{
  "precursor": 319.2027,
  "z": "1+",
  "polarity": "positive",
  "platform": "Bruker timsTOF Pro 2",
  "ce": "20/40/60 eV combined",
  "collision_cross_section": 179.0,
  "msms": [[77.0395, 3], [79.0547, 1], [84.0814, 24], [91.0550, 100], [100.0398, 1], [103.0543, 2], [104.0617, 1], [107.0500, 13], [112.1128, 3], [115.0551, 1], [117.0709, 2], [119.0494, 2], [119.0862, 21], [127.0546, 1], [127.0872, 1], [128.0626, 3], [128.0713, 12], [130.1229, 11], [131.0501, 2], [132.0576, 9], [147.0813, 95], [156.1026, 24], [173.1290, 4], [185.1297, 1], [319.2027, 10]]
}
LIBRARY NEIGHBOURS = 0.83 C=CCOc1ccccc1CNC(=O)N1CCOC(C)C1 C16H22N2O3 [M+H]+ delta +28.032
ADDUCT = [M+H]+
FORMULA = C18H26N2O3
SMILES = C1(OCC)CCN(C(=O)NCc2ccccc2OCC=C)CC1
